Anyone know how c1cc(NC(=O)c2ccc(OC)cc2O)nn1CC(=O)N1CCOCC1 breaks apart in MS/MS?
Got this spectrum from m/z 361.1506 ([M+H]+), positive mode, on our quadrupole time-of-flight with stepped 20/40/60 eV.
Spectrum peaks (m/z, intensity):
96.0562 ... 50.3 | 100.0764 ... 7.5 | 122.0355 ... 4.1 | 151.0394 ... 13.9 | 211.1196 ... 100.0 | 237.0989 ... 12.5 | 343.1411 ... 6.4 | 361.1515 ... 20.0
